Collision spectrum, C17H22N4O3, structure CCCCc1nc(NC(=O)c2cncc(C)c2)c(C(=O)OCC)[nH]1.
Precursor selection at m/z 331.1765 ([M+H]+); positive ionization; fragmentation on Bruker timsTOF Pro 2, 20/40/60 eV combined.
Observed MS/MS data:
Dominant [>30%]	285.1365 [C15H17N4O2+], 120.0457 [C7H6NO+], 92.0506 [C6H6N+], 331.1779 [C17H23N4O3+]
Minor [<5%]	131.0618 [C8H7N2+], 158.0727 [C9H8N3+]
